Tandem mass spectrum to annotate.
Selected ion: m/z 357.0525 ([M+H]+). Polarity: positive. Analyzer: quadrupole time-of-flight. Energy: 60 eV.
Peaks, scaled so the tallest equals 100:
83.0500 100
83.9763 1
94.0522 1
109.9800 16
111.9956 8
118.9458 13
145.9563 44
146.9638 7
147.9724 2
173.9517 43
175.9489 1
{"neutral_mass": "356.0443", "precursor_ion": "C14H15Cl2N4O3+", "fragments": "173.9517 C6H2Cl2NO+, 145.9563 C5H2Cl2N+, 111.9956 C5H3ClN+, 109.9800 C5HClN+, 83.0500 C5H7O+", "formula": "C14H14Cl2N4O3", "rdbe": "9", "groups": "amide; pyridine; aryl chloride", "smiles": "Cc1noc(C2OCCC2CNC(=O)c2c(Cl)cncc2Cl)n1", "name": "3,5-dichloro-N-{[(2S,3S)-2-(3-methyl-1,2,4-oxadiazol-5-yl)oxolan-3-yl]methyl}pyridine-4-carboxamide"}
